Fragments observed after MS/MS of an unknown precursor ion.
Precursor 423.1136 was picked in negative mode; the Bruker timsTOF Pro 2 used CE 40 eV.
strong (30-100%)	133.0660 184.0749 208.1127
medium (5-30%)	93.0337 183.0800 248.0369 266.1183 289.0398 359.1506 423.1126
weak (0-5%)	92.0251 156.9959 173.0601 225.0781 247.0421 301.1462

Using [M-H]-, the arithmetic 423.1136 + 1.0073 gives 424.1209 Da for M.
Of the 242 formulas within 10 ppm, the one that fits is C21H20N4O4S (+0.8 ppm, RDBE 14).
Fragment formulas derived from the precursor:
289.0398 C12H9N4O3S-, loss of C9H10O
266.1183 C17H16NO2-, loss of C4H3N3O2S
133.0660 C9H9O-, loss of C12H10N4O3S
93.0337 C6H5O-, loss of C15H14N4O3S
92.0251 C4H2N3-, loss of C17H17NO4S
Observed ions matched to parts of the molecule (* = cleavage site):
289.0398 *CC(=O)Nc1ccc(S(=O)(=O)Nc2ncccn2)cc1
266.1183 *c1ccc(NC(=O)COc2ccc3c(c2)CCC3)cc1
133.0660 *Oc1ccc2c(c1)CCC2
92.0251 *Nc1ncccn1
Identified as O=C(COc1ccc2c(c1)CCC2)Nc1ccc(S(=O)(=O)Nc2ncccn2)cc1 (molecular formula C21H20N4O4S).
